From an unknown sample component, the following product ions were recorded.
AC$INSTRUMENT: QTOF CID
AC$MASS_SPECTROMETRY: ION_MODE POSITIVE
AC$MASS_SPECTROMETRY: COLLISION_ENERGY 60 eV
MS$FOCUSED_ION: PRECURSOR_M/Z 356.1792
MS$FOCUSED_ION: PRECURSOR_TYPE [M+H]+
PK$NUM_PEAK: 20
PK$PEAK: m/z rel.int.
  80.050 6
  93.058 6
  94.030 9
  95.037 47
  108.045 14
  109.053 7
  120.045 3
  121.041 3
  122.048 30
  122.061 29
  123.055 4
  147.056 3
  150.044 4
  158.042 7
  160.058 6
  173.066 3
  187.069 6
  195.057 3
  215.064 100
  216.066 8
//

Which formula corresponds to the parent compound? C17H23F2N3O3
Canonical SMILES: CC1(C2CC2)CN(C(=O)NCc2ccncc2OCC(F)F)CCO1
